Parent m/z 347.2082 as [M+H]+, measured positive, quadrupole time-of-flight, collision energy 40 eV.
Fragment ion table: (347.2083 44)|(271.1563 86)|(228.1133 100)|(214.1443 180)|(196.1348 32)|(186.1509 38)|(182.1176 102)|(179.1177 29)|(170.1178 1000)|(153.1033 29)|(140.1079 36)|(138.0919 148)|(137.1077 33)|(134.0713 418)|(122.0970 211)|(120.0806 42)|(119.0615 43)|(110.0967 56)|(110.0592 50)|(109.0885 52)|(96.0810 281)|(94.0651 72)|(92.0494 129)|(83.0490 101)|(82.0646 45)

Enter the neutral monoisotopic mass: 346.2005. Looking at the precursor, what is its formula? C18H27N4O3+. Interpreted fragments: 170.1178 C9H16NO2+; 138.0919 C8H12NO+; 134.0713 C7H8N3+; 122.0970 C8H12N+; 96.0810 C6H10N+. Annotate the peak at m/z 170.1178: C9H16NO2+. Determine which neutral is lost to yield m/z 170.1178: C9H11N3O. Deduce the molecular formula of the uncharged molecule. C18H26N4O3. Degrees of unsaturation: 8. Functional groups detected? alcohol; methoxy; tertiary amine; pyridine; piperidine. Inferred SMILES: c1(CC2CCN(CC(O)COC)CC2)nc(-c2cccc(C)n2)no1.
